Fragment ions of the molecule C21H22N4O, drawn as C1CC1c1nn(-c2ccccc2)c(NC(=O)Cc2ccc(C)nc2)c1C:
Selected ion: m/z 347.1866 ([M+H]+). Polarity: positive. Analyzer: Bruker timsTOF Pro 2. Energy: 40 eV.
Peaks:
| m/z | rel. int. | ion |
|---|---|---|
| 347.186 | 8 | C21H23N4O+ |
| 240.114 | 8 | C14H14N3O+ |
| 214.135 | 100 | C13H16N3+ |
| 197.166 | 6 |  |
| 173.095 | 10 |  |
| 140.107 | 10 |  |
| 134.061 | 15 | C8H8NO+ |
| 132.071 | 9 | C8H8N2+ |
| 130.066 | 11 |  |
| 127.124 | 10 |  |
| 118.066 | 7 | C8H8N+ |
| 106.066 | 12 | C7H8N+ |
Collision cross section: 185.7
